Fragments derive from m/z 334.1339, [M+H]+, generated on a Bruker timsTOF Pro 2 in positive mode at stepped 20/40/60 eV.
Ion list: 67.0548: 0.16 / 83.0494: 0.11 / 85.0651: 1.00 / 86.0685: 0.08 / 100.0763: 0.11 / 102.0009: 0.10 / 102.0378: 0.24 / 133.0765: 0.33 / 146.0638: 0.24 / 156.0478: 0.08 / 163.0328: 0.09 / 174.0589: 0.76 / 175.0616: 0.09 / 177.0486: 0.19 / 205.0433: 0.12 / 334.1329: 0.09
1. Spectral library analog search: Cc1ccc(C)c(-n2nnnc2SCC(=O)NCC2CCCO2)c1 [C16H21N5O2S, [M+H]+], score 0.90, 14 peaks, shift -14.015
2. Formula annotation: C15H19N5O2S
3. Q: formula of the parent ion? C15H20N5O2S+
4. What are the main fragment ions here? 174.0589 C7H12NO2S+; 146.0638 C6H12NOS+; 102.0378 C4H8NS+; 85.0651 C5H9O+; 67.0548 C5H7+
5. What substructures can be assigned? amide; thioether; benzene ring
6. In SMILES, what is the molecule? Cc1ccccc1-n1nnnc1SCC(=O)NCC1CCCO1
7. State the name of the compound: 2-{[1-(2-methylphenyl)-1H-1,2,3,4-tetrazol-5-yl]sulfanyl}-N-[(oxolan-2-yl)methyl]acetamide
